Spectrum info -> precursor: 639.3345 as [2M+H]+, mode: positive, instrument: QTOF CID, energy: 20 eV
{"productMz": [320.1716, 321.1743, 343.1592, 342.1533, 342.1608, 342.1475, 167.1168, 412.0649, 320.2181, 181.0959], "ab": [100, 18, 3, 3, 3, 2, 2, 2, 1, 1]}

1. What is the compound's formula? C15H21N5O3
2. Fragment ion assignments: 320.1716 C15H22N5O3+
3. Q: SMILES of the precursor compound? CCn1cc(OC2COCC2NC(=O)c2n[nH]c(C)c2C)cn1
4. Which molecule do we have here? N-[(3S,4S)-4-[(1-ethyl-1H-pyrazol-4-yl)oxy]oxolan-3-yl]-4,5-dimethyl-1H-pyrazole-3-carboxamide
